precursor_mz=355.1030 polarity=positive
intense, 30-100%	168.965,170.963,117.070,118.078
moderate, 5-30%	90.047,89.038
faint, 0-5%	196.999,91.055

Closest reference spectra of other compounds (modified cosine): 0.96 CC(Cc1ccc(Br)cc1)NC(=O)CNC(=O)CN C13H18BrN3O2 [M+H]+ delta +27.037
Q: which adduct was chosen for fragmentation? [M+H]+
Suggest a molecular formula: C16H23BrN2O2
What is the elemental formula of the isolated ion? C16H24BrN2O2+
For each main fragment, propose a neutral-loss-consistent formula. 168.965 C7H6Br+, 118.078 C9H10+, 117.070 C9H9+
Key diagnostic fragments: 91.055 = benzyl/tropylium
Identify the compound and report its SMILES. CC(Cc1ccc(Br)cc1)NC(=O)CNC(=O)C(C)(C)C
Instrument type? Bruker timsTOF Pro 2
CE: 60 eV
Collision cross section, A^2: 175.1
